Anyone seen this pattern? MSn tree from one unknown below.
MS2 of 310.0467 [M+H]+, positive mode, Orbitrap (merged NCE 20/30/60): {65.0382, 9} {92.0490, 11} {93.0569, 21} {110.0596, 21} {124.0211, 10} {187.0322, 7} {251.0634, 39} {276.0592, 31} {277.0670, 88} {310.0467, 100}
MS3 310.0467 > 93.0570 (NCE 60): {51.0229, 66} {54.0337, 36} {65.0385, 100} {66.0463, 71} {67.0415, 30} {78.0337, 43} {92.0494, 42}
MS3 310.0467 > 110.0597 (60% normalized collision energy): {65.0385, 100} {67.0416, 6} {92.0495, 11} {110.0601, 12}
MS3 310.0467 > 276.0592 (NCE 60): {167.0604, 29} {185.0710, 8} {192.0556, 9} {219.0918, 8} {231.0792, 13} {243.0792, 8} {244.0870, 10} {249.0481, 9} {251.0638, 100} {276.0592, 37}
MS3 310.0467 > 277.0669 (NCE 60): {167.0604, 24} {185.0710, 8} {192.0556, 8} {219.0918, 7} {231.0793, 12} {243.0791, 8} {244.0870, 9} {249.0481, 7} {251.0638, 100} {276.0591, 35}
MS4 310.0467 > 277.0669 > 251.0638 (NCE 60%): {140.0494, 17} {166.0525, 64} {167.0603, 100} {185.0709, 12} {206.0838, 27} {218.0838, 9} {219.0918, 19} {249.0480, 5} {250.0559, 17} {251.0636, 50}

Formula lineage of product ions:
C16H12N3S2+ -(C10H5N2S2)-> C6H7N+
C16H12N3S2+ -(H2S)-> C16H10N3S+
C16H12N3S2+ -(HS)-> C16H11N3S+ -(CN)-> C15H11N2S+
Formula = C16H11N3S2
Smiles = N#Cc1ccc(-c2cccs2)nc1SCc1ccccn1
